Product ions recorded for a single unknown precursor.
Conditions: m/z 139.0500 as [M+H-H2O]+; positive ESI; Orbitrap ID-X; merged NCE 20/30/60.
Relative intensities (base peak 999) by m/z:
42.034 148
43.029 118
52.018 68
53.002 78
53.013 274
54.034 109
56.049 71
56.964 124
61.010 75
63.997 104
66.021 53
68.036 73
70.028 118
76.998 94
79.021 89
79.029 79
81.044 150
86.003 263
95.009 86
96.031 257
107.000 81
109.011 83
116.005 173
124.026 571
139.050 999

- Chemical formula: C6H8N2O3
- Assigned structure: COc1cc(C(=O)O)nn1C
